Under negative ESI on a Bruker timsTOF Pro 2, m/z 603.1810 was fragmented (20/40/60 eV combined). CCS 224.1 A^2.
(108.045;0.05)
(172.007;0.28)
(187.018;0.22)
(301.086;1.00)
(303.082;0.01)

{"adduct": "[2M-H]-", "neutral_mass": "302.0936", "formula": "C12H18N2O5S", "name": "(2S)-2-(5-methoxypyridine-3-sulfonamido)-4-methylpentanoic acid", "smiles": "COc1cncc(S(=O)(=O)NC(CC(C)C)C(=O)O)c1"}
